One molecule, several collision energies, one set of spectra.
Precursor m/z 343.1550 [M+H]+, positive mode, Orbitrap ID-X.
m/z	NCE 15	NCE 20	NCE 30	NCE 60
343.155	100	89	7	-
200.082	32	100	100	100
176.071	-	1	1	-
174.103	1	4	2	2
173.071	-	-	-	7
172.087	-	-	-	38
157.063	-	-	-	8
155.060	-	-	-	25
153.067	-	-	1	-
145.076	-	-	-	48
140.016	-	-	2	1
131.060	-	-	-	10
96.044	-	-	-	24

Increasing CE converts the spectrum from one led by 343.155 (C21H19N4O+) to one led by 200.082 (C11H10N3O+).
{"fragments": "200.082 C11H10N3O+, 172.087 C10H10N3+, 155.060 C10H7N2+", "formula": "C21H18N4O", "smiles": "CCc1c(C(=O)Nc2cccc3ccccc23)cnn1-c1ccccn1"}
